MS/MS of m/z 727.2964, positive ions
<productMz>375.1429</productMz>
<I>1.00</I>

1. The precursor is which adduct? [2M+Na]+
2. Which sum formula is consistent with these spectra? C19H20N4O3
3. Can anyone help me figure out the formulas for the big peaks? 375.1429 C19H20N4NaO3+
4. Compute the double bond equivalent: 12
5. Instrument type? Bruker timsTOF Pro 2
6. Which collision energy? stepped 20/40/60 eV
7. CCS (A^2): 258.0
